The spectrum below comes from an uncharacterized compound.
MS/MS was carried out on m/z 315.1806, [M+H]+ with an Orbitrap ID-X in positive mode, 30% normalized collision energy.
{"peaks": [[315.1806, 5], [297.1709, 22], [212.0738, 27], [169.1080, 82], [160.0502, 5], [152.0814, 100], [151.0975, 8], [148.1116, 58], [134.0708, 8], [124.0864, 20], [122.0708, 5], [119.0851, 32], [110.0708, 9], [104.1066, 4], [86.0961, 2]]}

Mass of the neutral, [M+H]+ basis: 315.1806 - 1.0073 = 314.1733 Da
Exam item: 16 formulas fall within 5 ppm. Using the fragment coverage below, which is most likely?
C12H23ClN8 -0.3 ppm, 65%
C10H19FN10O +1.9 ppm, 86%
C17H22N4O2 -3.0 ppm, 93%
C8H24FN8O2P -3.4 ppm, 31%
C15H21F3N4 +4.7 ppm, 37%
Final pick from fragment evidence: C17H22N4O2, at -3.0 ppm, RDBE 9.
Identify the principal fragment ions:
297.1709 C17H21N4O+, loss of water (H2O)
169.1080 C7H13N4O+, loss of C10H10O
152.0814 C7H10N3O+, loss of C10H13NO
148.1116 C10H14N+, loss of C7H9N3O2
119.0851 C9H11+, loss of C8H12N4O2
What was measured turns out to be Cc1nc(C2COCC2NC(=O)Cc2ccc(C)c(C)c2)n[nH]1, i.e. C17H22N4O2.
